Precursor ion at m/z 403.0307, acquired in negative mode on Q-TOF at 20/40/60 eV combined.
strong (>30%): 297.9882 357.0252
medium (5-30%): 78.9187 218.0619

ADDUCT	[M+HCOO]-
NEUTRAL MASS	358.0328
PRECURSOR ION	C15H17BrFN2O5-
NEUTRAL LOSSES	CH2O2 (formic acid from the adduct) to 357.0252
FORMULA	C14H16BrFN2O3
SMILES	C(=O)(c1cc(F)cc(Br)c1)N1CCCC(O)(CC(N)=O)C1
